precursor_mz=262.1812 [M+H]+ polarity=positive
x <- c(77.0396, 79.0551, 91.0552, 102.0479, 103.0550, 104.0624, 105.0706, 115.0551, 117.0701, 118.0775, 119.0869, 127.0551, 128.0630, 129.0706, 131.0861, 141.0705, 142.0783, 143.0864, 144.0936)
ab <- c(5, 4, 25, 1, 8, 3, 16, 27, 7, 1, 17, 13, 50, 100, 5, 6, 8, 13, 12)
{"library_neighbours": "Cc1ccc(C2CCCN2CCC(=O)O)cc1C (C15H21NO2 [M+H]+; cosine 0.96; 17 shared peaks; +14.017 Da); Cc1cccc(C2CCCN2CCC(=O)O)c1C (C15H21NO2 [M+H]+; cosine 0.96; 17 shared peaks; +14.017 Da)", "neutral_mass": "261.1729", "formula": "C16H23NO2", "fragments": "129.0706 C10H9+; 128.0630 C10H8+; 119.0869 C9H11+; 115.0551 C9H7+; 91.0552 C7H7+", "smiles": "Cc1cccc(C2CCCN2CCCC(=O)O)c1C", "instrument": "Bruker timsTOF Pro 2", "collision_energy": "60 eV", "ccs": "160.2"}
